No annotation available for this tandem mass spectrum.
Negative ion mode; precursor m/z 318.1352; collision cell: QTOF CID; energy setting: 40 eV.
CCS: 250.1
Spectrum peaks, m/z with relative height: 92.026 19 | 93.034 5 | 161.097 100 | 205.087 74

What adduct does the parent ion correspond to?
[M-H]-
Precursor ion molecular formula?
C17H20NO5-
Top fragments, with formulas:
205.087 C12H13O3-, 161.097 C11H13O-, 93.034 C6H5O-, 92.026 C6H4O-
Which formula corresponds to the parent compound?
C17H21NO5
How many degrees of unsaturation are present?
8
Present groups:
carboxylic acid, amide, benzene ring, morpholine
Proposed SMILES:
O=C(O)C1COCCN1C(=O)c1cccc(OC2CCCC2)c1
